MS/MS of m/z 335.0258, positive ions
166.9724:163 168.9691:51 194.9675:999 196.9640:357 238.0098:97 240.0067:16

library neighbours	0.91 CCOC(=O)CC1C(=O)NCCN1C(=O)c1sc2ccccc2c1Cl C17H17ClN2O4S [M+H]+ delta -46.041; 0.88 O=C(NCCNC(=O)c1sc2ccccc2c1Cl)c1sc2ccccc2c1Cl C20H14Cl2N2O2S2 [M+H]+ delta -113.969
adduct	[M+H-CH3OH]+
formula	C16H15ClN2O4S
fragments	238.0098 C11H9ClNOS+; 194.9675 C9H4ClOS+; 166.9724 C8H4ClS+
smiles	COC(=O)CC1C(=O)NCCN1C(=O)c1sc2ccccc2c1Cl
instrument	Bruker timsTOF Pro 2
collision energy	40 eV
ccs	170.8
